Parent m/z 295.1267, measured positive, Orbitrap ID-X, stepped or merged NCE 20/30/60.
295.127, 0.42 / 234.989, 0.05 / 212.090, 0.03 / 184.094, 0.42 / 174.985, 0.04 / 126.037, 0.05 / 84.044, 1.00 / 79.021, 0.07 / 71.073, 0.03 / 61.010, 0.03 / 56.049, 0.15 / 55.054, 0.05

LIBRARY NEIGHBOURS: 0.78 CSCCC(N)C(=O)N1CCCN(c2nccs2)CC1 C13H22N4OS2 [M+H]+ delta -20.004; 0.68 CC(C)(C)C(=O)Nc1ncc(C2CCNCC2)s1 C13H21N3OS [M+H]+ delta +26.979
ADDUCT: [M+H]+
CANDIDATE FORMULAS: C12H17F3N2O3 (+1.0 ppm), C14H21ClF2O2 (-1.3 ppm), C10H14N8O3 (+1.8 ppm), C7H18ClF3N6O (+3.9 ppm); 17 CHNOPSFCl formulas within 5 ppm
FORMULA: C12H17F3N2O3
FRAGMENTS: 184.094 C7H13F3NO+, 84.044 C4H6NO+, 56.049 C3H6N+, 55.054 C4H7+
GROUPS: amide; lactam; morpholine; trifluoromethyl
SMILES: CC1(C)CN(C(=O)C2CCC(=O)N2)CC(C(F)(F)F)O1
